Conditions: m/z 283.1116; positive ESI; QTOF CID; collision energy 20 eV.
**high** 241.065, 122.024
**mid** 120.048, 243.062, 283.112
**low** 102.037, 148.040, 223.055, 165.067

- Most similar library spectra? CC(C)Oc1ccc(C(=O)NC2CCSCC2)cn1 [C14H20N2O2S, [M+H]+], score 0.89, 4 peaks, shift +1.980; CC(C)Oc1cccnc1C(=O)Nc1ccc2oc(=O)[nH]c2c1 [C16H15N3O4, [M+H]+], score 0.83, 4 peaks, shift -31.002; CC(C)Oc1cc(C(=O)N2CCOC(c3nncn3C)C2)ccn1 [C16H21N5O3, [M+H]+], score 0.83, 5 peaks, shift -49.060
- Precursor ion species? [M+H]+
- Which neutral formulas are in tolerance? C13H18N2O3S (+1.8 ppm), C11H20F2N2S2 (+2.6 ppm), C18H15FO2 (-4.6 ppm); 30 CHNOPSFCl formulas within 10 ppm
- Neutral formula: C13H18N2O3S
- Formula, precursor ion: C13H19N2O3S+
- Fragment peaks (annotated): 241.065 C10H13N2O3S+; 122.024 C6H4NO2+; 120.048 C4H10NOS+
- State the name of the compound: 4-[6-(propan-2-yloxy)pyridine-3-carbonyl]-1lambda4-thiomorpholin-1-one
- Proposed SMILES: CC(C)Oc1ccc(C(=O)N2CCS(=O)CC2)cn1
